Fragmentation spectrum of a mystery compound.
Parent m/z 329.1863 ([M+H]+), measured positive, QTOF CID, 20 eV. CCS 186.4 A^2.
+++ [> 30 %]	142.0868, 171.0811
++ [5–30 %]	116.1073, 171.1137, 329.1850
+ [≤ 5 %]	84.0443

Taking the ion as [M+H]+, the neutral mass is 329.1863 - 1.0073 = 328.1790 Da.
Considering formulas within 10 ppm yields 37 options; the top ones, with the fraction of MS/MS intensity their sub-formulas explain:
C10H26FN6O3P +0.7 ppm, 100%
C19H24N2O3 +1.0 ppm, 100%
C9H22F2N8O3 +2.2 ppm, 100%
C16H25FN2O4 -2.5 ppm, 56%
C10H29N6O2PS -6.1 ppm, 100%
Equal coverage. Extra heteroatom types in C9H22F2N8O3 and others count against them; C19H24N2O3 stands (+1.0 ppm, RDBE 9).
So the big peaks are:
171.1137 C8H15N2O2+, loss of C11H10O
171.0811 C12H11O+, loss of C7H14N2O2
142.0868 C7H12NO2+, loss of C12H13NO
116.1073 C6H14NO+, loss of C13H11NO2
Annotation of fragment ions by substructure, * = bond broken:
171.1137 *CNC(=O)N1CC(C)OC(C)C1
171.0811 *Cc1ccc2cc(OC)ccc2c1
142.0868 *C(=O)N1CC(C)OC(C)C1
116.1073 *N1CC(C)OC(C)C1
Name: N-[(6-methoxynaphthalen-2-yl)methyl]-2,6-dimethylmorpholine-4-carboxamide; Formula: C19H24N2O3; SMILES: COc1ccc2cc(CNC(=O)N3CC(C)OC(C)C3)ccc2c1
